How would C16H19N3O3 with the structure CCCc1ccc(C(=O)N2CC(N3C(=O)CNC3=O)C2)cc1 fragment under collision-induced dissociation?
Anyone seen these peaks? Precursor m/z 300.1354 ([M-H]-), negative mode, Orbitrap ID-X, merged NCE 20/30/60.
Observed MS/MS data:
strong (>30%): 41.9982 [CNO-] 125.0350 [C5H5N2O2-] 162.0917 [C10H12NO-] 300.1352 [C16H18N3O3-]
medium (5-30%): 83.0248 [C3H3N2O-] 97.0038 [C3HN2O2-] 99.0195 [C3H3N2O2-] 137.0351 [C6H5N2O2-]
weak (<5%): 94.0290 [C5H4NO-] 217.1330 [C13H17N2O-]
